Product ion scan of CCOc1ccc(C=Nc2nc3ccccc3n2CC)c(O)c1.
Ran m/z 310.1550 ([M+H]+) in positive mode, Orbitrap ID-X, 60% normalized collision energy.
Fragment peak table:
strong (>30%): 95.0123
medium (5-30%): 91.0537 111.0437 119.0600 121.0279 123.0436 132.0677 133.0630 133.0755 144.0552 145.0757 147.0912 160.0499 162.0653 172.0865 236.0822 254.0918 282.1235
